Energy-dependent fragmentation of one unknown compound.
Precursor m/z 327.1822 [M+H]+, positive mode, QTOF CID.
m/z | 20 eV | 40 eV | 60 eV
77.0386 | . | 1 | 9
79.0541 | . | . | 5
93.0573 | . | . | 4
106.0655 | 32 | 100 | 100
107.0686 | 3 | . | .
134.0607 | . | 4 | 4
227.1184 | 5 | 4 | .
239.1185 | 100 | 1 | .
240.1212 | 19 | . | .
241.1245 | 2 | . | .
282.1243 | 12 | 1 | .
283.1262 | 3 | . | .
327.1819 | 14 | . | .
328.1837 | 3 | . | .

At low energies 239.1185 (C15H15N2O+) dominates the spectrum; 106.0655 (C7H8N+) does so at high energies.
{"fragments": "282.1243 C16H16N3O2+, 239.1185 C15H15N2O+, 106.0655 C7H8N+", "formula": "C18H22N4O2", "smiles": "n1cccc(CCC(=O)Nc2ccc(CNC(=O)NCC)cc2)c1"}
